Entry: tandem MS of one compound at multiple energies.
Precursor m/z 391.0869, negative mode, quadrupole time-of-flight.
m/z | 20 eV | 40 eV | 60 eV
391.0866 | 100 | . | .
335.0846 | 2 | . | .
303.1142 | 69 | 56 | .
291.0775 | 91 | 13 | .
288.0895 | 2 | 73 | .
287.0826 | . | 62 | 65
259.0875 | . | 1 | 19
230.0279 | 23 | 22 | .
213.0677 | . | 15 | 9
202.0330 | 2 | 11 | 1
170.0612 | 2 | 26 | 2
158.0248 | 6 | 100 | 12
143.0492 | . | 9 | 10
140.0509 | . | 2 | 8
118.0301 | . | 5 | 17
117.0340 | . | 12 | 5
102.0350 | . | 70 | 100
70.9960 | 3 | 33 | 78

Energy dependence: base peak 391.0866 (C20H15N4O3S-) at low CE -> 102.0350 (C7H4N-) at high CE.
Q: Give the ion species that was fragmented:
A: [M-H]-
Q: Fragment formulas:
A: 291.0775 C17H11N2O3-; 158.0248 C9H4NO2-; 118.0301 C7H4NO-; 117.0340 C8H5O-; 102.0350 C7H4N-
Q: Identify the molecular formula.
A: C20H16N4O3S
Q: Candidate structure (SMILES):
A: Cc1ccc(NC(=O)c2oc3ccccc3c2NC(=O)c2snnc2C)cc1
